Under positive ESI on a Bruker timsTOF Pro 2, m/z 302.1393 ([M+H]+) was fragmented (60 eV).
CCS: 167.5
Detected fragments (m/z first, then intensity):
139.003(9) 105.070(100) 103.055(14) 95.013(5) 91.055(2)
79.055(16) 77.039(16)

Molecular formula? C17H19NO4. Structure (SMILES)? Cc1ccc(CC(C)N(C)C(=O)c2ccc(C(=O)O)o2)cc1.
